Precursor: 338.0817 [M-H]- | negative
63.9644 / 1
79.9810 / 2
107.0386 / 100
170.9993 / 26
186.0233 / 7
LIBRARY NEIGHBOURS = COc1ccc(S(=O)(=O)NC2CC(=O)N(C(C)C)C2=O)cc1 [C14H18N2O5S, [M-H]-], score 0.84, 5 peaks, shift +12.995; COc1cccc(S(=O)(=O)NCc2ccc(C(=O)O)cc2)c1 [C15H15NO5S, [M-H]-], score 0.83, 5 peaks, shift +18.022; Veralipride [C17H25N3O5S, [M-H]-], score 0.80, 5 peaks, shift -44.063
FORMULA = C14H17N3O5S
FRAGMENTS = 186.0233 C7H8NO3S-, 170.9993 C6H5NO3S-
RDBE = 8
NAME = 5-{[(3-ethyl-1H-pyrazol-5-yl)methyl]sulfamoyl}-2-methoxybenzoic acid
SMILES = O=C(O)c1cc(S(=O)(=O)NCc2cc(CC)n[nH]2)ccc1OC
INSTRUMENT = Bruker timsTOF Pro 2
COLLISION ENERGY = 60 eV
CCS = 167.2
